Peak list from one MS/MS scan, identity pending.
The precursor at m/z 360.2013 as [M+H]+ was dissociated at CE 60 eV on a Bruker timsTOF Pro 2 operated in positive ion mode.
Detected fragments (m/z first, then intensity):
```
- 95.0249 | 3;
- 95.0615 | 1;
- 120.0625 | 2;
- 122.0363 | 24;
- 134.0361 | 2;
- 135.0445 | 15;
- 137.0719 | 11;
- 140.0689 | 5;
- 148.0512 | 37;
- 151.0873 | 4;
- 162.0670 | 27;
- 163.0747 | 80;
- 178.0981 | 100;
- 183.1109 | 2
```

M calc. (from [M+H]+): 360.2013 - 1.0073 = 359.1940 Da
Formula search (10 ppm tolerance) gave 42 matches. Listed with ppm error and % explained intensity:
C12H26N9O2P -1.9 ppm, 100%
C16H24F3N5O +2.0 ppm, 100%
C18H25N5O3 -4.8 ppm, 100%
C15H26FN5O4 -8.0 ppm, 100%
Coverage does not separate C16H24F3N5O from C18H25N5O3; the formula is C16H24F3N5O (+2.0 ppm, RDBE 6).
Main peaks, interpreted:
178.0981 C9H12N3O+, loss of C7H13F3N2
162.0670 C8H8N3O+, loss of C8H17F3N2
148.0512 C7H6N3O+, loss of C9H19F3N2
137.0719 C7H9N2O+, loss of C9H16F3N3
122.0363 C5H4N3O+, loss of C11H21F3N2
Fragmentation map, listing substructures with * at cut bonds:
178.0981 *C(=O)Nc1cnc(C(C)(C)C)nc1
137.0719 *C(=O)N1CCN(C(*)C)CC1
122.0363 *C(=O)Nc1cnc(*)nc1
Hence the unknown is CC(N1CCN(C(=O)Nc2cnc(C(C)(C)C)nc2)CC1)C(F)(F)F, corresponding to C16H24F3N5O.
